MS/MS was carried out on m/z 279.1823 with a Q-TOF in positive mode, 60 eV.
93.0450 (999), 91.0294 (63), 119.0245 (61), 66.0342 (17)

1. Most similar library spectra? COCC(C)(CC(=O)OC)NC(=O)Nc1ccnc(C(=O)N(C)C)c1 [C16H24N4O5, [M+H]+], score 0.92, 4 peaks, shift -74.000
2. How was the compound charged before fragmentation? [M+H]+
3. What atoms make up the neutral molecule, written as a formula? C14H22N4O2
4. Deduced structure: CCC(CC)NC(=O)Nc1cccc(C(=O)N(C)C)n1
